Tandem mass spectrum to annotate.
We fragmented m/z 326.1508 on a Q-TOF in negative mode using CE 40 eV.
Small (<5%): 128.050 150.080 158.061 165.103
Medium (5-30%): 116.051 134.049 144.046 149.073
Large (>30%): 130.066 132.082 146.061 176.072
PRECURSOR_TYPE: [M-H]-. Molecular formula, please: C18H21N3O3. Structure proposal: Cc1nn(C)c(C)c1CC(=O)N1CC(CC(=O)O)c2ccccc21.
